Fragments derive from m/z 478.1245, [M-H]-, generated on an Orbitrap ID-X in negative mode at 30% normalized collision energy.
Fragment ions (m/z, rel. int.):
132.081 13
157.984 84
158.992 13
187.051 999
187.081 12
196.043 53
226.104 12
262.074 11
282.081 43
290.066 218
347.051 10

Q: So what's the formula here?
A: C25H22FN3O4S
Q: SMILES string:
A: C(=O)(Nc1ccc2c(c1)CCC(=O)N2)c1cc(S(=O)(=O)N2c3ccccc3CC2C)ccc1F
